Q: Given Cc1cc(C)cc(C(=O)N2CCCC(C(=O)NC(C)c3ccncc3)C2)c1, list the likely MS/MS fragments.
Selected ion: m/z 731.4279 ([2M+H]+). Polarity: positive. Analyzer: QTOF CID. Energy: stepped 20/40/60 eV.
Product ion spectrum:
'133.065','35' (C9H9O+)
'244.132','3' (C15H18NO2+)
'366.219','100' (C22H28N3O2+)
CCS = 282.0
